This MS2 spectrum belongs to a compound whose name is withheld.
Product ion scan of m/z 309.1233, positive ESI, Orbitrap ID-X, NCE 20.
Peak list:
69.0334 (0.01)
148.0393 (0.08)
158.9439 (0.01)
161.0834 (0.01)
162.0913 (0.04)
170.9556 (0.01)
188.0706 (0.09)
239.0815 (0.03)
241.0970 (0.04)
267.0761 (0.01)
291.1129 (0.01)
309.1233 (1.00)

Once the [M+H]+ adduct is accounted for, M = 309.1233 - 1.0073 = 308.1160 Da.
Within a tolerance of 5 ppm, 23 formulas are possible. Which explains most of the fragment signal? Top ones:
C18H16N2O3 -0.2 ppm, 93%
C8H14F2N8O3 +1.1 ppm, 71%
C12H17N6O2P +3.1 ppm, 87%
C11H13FN8O2 +4.8 ppm, 87%
The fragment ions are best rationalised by C18H16N2O3 (delta -0.2 ppm, RDBE 12).
Interpreting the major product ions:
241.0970 C14H13N2O2+, loss of C4H4O
239.0815 C14H11N2O2+, loss of C4H6O
188.0706 C11H10NO2+, loss of C7H7NO
162.0913 C10H12NO+, loss of C8H5NO2
148.0393 C8H6NO2+, loss of C10H11NO
Taken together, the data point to Cc1ccc2c(c1)NC(=O)c1cc(NC(=O)C3CC3)ccc1O2 (C18H16N2O3).
